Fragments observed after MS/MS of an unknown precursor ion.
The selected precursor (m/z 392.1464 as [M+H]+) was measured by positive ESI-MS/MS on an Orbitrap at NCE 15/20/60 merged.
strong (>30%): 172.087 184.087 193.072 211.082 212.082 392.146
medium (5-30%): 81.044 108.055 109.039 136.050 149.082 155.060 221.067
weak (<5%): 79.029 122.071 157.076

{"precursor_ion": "C19H18N7O3+", "formula": "C19H17N7O3", "smiles": "c1(NC(=O)Cn2cnc3c2c(=O)n(C)c(=O)n3C)ccc(-c2ccccc2)nn1"}
